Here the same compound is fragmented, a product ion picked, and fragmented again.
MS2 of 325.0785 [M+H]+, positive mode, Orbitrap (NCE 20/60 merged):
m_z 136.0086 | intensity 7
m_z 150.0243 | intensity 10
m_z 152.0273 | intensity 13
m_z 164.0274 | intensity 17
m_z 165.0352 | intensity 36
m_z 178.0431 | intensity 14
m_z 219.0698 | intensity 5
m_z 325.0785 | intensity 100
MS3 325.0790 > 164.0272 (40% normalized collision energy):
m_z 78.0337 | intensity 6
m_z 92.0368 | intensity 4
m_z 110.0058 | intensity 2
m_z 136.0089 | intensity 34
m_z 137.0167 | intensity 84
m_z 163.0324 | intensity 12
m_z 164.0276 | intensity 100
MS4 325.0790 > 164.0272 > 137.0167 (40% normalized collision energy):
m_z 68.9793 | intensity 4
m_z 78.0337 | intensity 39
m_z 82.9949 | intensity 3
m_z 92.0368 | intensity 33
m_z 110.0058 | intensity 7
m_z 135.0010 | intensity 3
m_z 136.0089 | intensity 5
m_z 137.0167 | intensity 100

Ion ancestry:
C13H17N4O2S2+ -(C6H11NO2S)-> C7H6N3S+ -(CHN)-> C6H5N2S+
FORMULA: C13H16N4O2S2
SMILES: O=S(=O)(C1CC1)N1CCN(c2nc3cnccc3s2)CC1
NAME: 1-(cyclopropanesulfonyl)-4-{[1,3]thiazolo[4,5-c]pyridin-2-yl}piperazine
